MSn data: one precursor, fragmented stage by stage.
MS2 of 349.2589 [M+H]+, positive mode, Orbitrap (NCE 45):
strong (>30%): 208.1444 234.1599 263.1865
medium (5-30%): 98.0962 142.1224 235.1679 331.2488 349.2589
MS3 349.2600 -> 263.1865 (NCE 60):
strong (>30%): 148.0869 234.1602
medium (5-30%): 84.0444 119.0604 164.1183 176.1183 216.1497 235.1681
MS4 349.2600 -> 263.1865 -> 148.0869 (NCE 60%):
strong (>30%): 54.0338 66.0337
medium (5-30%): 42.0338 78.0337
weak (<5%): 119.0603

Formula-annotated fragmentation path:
C19H33N4O2+ -(C5H10O)-> C14H23N4O+ -(C6H13NO)-> C8H10N3+
{"formula": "C19H32N4O2", "smiles": "Cc1cc(N2CCC(C)(O)CC2)nc(C(C)N2CCC(C)(O)CC2)n1"}
